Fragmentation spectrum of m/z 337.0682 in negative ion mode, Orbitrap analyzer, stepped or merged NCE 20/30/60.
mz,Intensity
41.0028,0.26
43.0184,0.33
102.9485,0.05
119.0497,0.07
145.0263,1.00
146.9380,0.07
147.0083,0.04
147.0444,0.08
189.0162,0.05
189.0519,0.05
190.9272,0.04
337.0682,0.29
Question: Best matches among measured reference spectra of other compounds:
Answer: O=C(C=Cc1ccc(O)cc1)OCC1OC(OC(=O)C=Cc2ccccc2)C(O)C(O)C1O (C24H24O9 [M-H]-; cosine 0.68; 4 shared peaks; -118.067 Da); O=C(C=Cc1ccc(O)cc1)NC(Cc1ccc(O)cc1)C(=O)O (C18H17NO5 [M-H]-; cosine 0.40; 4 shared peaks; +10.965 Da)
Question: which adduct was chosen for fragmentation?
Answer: [M-H]-
Question: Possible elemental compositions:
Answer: C10H19ClN6OS2 (+1.3 ppm), C7H11F5N6O4 (-2.1 ppm), C15H15F5OS (-2.7 ppm), C17H13F3O4 (-3.3 ppm), C12H19O9P (-3.5 ppm); 53 CHNOPSFCl formulas within 5 ppm
Question: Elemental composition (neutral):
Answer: C17H13F3O4
Question: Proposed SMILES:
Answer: CC(OC(=O)c1ccccc1C(=O)O)c1ccccc1C(F)(F)F
